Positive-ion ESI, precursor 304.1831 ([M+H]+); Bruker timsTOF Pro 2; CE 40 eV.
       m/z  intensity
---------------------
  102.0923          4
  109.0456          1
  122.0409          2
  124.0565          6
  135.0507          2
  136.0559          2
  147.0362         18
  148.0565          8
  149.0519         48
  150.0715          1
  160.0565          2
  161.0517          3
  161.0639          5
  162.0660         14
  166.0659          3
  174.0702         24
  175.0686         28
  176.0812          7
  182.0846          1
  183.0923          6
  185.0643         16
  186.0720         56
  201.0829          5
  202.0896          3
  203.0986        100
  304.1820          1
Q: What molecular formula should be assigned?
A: C17H22FN3O
Q: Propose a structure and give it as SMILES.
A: CC1CN(C2CCN(c3cccc(F)c3C#N)CC2)CCO1
